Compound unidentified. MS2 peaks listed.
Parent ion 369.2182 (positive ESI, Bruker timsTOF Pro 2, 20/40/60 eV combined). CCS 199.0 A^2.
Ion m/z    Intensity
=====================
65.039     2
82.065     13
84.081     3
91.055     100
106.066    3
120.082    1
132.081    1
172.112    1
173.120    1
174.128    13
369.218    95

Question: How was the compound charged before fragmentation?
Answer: [M+H]+
Question: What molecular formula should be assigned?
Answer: C22H28N2O3
Question: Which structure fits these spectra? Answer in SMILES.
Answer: C1CN(Cc2ccccc2)CCC1NC(=O)COc1ccc(OCC)cc1
Question: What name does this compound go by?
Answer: N-(1-benzylpiperidin-4-yl)-2-(4-ethoxyphenoxy)acetamide
